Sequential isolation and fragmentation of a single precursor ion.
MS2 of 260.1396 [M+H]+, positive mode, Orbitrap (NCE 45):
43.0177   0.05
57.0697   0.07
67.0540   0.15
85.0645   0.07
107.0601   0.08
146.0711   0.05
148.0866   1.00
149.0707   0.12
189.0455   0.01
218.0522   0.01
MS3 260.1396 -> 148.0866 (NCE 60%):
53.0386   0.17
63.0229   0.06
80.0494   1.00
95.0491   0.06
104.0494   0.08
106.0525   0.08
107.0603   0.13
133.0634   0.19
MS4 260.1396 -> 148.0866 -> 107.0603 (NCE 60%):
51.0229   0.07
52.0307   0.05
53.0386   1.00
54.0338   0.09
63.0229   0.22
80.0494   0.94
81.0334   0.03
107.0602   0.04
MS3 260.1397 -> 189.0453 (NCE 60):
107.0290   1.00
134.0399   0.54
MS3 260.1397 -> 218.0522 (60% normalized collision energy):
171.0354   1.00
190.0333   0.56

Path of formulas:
C14H18N3O2+ -(C6H8O2)-> C8H10N3+ -(C2H3N)-> C6H7N2+
1. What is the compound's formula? C14H17N3O2
2. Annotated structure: Cc1[nH]nc2cc(NC(=O)C3CCOCC3)ccc12
